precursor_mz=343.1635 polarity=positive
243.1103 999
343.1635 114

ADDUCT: [M+Na]+
FORMULA: C17H24N2O4
PRECURSOR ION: C17H24N2NaO4+
FRAGMENTS: 243.1103 C12H16N2NaO2+
NEUTRAL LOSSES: C5H8O2 (a Boc group, as isobutene + CO2) to 243.1103
SMILES: c1(NC(=O)C2CCCN2C(=O)OC(C)(C)C)ccc(OC)cc1
INSTRUMENT: Orbitrap ID-X
COLLISION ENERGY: 20% (normalized)
